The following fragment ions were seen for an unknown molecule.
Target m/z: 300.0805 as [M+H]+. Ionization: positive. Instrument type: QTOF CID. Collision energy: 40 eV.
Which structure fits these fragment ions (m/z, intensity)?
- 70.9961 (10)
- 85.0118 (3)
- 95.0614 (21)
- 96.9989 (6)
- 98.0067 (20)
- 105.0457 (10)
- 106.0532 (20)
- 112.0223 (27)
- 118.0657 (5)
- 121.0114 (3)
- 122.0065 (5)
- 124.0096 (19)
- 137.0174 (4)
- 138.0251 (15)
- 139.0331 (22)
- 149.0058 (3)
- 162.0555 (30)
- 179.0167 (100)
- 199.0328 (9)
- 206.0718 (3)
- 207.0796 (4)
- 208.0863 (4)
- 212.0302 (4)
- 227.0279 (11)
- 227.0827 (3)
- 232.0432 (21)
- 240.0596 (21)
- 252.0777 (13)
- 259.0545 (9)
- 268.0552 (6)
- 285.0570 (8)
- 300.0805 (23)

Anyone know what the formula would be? C15H13N3O2S
Output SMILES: c1c(-c2csc(-c3cccc(C(=O)OC)c3)n2)cnn1C
